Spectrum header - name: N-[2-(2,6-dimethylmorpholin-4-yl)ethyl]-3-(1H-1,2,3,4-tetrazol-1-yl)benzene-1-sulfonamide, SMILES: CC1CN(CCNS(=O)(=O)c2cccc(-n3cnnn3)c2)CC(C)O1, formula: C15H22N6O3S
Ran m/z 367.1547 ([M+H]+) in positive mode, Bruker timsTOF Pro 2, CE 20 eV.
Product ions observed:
Peak m/z  Height    Ion
=============================
367.154   2         C15H23N6O3S+
341.147   9
339.149   100
321.138   3
281.106   11
224.049   10
142.123   19        C8H16NO+
128.107   2         C7H14NO+
116.107   4         C6H14NO+
CCS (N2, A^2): 183.9
